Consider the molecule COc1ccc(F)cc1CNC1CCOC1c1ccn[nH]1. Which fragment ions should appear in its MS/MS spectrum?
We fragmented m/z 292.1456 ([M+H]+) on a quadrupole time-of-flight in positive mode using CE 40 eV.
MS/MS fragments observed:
High (above 30% of base peak): 139.0563 [C8H8FO+] 109.0455 [C7H6F+]
Mid (5-30%): 111.0612 [C7H8F+] 83.0297 [C5H4F+]
Low (below 5%): 137.0516 91.0550
